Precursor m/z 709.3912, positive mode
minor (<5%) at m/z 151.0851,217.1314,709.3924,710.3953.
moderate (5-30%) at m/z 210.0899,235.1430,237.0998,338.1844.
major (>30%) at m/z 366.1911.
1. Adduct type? [2M+Na]+
2. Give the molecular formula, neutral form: C18H25N5O2
3. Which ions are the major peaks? 366.1911 C18H25N5NaO2+, 210.0899 C12H13NNaO+
4. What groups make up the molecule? amide; alcohol; benzene ring
5. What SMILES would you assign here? CC(C)(O)CCn1nnc(C2(NC(=O)c3ccccc3)CCCC2)n1
6. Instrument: Bruker timsTOF Pro 2
7. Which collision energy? 20/40/60 eV combined
8. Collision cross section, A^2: 258.9
